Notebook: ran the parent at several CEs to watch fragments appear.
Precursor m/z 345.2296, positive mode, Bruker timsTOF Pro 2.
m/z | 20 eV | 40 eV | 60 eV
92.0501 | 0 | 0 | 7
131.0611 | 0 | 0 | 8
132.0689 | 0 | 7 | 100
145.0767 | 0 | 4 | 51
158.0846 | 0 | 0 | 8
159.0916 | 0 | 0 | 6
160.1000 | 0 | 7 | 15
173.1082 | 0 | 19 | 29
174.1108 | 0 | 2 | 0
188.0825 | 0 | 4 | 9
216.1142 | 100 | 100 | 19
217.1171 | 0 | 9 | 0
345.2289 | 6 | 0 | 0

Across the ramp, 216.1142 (C12H14N3O+) is the base peak at the low end and 132.0689 (C8H8N2+) at the high end.
Precursor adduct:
[M+H]+
Annotate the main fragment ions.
216.1142 C12H14N3O+, 173.1082 C11H13N2+, 160.1000 C10H12N2+, 145.0767 C9H9N2+, 132.0689 C8H8N2+
Composition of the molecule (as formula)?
C19H28N4O2
Compound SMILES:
CCn1c(CCNC(=O)N2CCOC(C)(CC)C2)nc2ccccc21
